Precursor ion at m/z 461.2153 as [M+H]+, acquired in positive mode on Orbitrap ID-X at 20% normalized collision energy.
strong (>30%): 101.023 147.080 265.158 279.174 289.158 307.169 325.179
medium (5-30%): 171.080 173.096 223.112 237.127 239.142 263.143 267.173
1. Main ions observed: 325.179 C21H25O3+, 307.169 C21H23O2+, 289.158 C21H21O+, 279.174 C20H23O+, 147.080 C10H11O+
2. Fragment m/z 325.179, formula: C21H25O3+
3. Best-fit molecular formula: C25H32O8
4. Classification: Steroids and steroid derivatives / Pregnane steroids
5. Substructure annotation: carboxylic acid, ester, ketone, alcohol, steroid-type tetracycle
6. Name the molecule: Prednisolone hemisuccinate
7. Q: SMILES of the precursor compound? CC12C=CC(=O)C=C1CCC1C2C(O)CC2(C)C1CCC2(O)C(=O)COC(=O)CCC(=O)O
